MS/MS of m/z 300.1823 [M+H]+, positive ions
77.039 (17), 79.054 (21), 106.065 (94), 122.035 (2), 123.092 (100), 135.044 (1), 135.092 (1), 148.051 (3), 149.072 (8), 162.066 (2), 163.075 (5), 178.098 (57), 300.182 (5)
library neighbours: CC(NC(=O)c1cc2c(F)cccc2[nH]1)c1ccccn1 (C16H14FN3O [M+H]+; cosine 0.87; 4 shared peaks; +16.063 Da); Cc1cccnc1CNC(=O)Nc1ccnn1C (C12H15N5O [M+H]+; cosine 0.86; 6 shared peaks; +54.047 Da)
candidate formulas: C16H21N5O (+1.4 ppm), C16H29NS2 (+2.9 ppm), C15H26ClN3O (-4.7 ppm), C13H27F2NO2S (+6.6 ppm), C12H27ClFN3O2 (-8.6 ppm); 17 CHNOPSFCl formulas within 10 ppm
formula: C16H21N5O
fragments: 178.098 C9H12N3O+, 123.092 C7H11N2+, 106.065 C7H8N+
smiles: N(Cc1cccc(C)n1)C(=O)Nc1cnc(C(C)(C)C)nc1
instrument: Bruker timsTOF Pro 2
collision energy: 20/40/60 eV combined
ccs: 182.4
